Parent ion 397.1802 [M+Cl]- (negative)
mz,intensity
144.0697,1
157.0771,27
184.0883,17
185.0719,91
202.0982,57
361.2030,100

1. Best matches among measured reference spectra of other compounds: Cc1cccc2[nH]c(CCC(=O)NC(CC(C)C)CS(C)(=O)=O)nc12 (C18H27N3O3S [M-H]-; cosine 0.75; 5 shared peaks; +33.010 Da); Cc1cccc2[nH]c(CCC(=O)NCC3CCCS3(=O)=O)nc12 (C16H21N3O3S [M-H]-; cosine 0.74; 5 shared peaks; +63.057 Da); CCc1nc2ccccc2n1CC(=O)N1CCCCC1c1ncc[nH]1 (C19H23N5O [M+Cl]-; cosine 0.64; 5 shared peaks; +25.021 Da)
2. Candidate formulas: C22H26N4O (+0.4 ppm), C14H27F5N4O (+0.8 ppm), C14H30N6O3S (+2.2 ppm), C14H27FN6O4 (+8.3 ppm); 38 CHNOPSFCl formulas within 10 ppm
3. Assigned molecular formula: C22H26N4O
4. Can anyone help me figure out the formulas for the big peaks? 361.2030 C22H25N4O-, 202.0982 C11H12N3O-, 185.0719 C11H9N2O-, 184.0883 C11H10N3-, 157.0771 C10H9N2-
5. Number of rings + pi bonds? 12
6. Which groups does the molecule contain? amide; aniline nitrogen; benzene ring; imidazole
7. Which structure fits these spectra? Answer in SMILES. Cc1cccc2[nH]c(CCC(=O)NCC3CCN(C)c4ccccc43)nc12
8. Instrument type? Bruker timsTOF Pro 2
9. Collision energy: 40 eV
10. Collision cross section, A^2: 199.5
